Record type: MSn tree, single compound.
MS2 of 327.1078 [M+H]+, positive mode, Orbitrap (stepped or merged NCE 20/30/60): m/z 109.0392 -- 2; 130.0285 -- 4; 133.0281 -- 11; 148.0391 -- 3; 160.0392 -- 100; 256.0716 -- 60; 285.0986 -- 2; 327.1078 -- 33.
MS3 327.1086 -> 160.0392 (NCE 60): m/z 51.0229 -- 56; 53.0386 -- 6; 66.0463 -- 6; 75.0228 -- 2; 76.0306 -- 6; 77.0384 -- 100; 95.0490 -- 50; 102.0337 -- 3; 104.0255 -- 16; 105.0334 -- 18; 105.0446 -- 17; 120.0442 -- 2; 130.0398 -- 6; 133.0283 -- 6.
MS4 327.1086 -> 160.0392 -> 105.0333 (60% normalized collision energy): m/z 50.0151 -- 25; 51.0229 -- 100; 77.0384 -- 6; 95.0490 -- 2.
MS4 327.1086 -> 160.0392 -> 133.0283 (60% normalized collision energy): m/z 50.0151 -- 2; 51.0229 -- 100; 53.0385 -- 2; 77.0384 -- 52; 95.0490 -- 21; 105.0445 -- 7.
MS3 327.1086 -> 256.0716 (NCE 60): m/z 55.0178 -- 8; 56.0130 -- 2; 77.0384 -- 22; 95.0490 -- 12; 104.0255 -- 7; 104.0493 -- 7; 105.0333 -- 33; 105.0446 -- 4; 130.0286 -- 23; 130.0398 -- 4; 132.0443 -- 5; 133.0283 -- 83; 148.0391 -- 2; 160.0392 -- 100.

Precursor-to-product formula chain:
C16H15N4O4+ -(C7H9N3O2)-> C9H6NO2+ -(C2HNO)-> C7H5O+
C16H15N4O4+ -(C7H9N3O2)-> C9H6NO2+ -(CHN)-> C8H5O2+
C16H15N4O4+ -(C3H5NO)-> C13H10N3O3+
What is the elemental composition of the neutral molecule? C16H14N4O4. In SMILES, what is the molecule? CC(=O)N1CC(c2nc(CN3C(=O)c4ccccc4C3=O)no2)C1. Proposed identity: 2-((5-(1-acetylazetidin-3-yl)-1,2,4-oxadiazol-3-yl)methyl)isoindoline-1,3-dione.
